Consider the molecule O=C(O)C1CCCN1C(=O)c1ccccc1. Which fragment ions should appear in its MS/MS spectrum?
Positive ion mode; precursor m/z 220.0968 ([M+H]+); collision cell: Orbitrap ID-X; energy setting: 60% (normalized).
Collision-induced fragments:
strong (>30%): 95.0494 105.0340 [C7H5O+]
medium (5-30%): 77.0388 [C6H5+] 70.0653 [C4H8N+] 53.0387 [C4H5+]
weak (<5%): 51.0231 [C4H3+]
